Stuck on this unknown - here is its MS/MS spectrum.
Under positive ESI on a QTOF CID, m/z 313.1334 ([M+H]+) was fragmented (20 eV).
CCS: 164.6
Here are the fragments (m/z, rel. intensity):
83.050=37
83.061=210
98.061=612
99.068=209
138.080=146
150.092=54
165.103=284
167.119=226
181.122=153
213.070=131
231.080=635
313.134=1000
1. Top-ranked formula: C13H20N4O3S
2. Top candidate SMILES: S(=O)(=O)(CCCC#N)NC1CCCOC1c1cnn(C)c1
